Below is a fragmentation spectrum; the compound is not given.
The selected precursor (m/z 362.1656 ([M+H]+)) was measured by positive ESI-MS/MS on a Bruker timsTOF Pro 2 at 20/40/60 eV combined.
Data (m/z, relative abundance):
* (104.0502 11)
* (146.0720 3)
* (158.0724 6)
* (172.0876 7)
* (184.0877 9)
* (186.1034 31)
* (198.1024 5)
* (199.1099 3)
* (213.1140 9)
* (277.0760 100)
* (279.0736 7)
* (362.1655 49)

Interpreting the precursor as [M+H]+ gives M = 362.1656 - 1.0073, i.e. 361.1583 Da.
Elemental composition C17H23N5O2S (+3.0 ppm, RDBE 9), picked from 68 formulas within 10 ppm.
Taking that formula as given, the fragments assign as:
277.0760 C12H13N4O2S+, loss of piperidine (C5H11N)
213.1140 C12H13N4+, loss of C5H11NO2S
198.1024 C12H12N3+, loss of C5H12N2O2S
186.1034 C11H12N3+, loss of C6H12N2O2S
184.0877 C11H10N3+, loss of C6H14N2O2S
172.0876 C10H10N3+, loss of C7H14N2O2S
158.0724 C9H8N3+, loss of C8H16N2O2S
146.0720 C8H8N3+, loss of C9H16N2O2S
It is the C17H23N5O2S compound drawn as O=S(=O)(NC1CCc2nnc(-c3ccccc3)n2C1)N1CCCCC1.
